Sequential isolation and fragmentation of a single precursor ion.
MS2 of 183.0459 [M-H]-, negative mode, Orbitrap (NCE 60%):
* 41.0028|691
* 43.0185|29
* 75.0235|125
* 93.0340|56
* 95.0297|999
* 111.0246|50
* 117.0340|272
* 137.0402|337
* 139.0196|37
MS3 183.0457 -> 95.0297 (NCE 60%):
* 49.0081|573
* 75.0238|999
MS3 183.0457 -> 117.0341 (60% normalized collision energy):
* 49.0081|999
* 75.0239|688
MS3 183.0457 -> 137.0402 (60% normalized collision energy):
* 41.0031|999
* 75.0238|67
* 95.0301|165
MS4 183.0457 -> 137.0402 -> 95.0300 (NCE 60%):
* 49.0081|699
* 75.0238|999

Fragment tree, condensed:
C9H8FO3- -(C3H4O3)-> C6H4F-
C9H8FO3- -(CH3FO2)-> C8H5O-
C9H8FO3- -(CH2O2)-> C8H6FO- -(C2H2O)-> C6H4F-
Formula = C9H9FO3
Smiles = CC(O)(C(=O)O)c1ccc(F)cc1
